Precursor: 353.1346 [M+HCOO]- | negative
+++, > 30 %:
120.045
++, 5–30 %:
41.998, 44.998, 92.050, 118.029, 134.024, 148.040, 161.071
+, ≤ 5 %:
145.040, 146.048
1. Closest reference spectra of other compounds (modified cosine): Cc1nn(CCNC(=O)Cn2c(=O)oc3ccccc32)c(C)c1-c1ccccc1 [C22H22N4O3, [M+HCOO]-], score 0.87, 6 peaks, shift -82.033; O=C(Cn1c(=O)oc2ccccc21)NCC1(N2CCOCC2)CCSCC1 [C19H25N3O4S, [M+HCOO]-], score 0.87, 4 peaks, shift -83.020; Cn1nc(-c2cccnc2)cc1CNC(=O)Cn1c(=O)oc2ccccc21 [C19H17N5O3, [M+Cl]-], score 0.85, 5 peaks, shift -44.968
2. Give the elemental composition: C15H20N2O5
3. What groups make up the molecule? amide; alcohol; methoxy; benzene ring
4. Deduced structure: COCCC(C)(O)CNC(=O)Cn1c(=O)oc2ccccc21
5. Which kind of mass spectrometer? Orbitrap ID-X
6. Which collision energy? NCE 60%
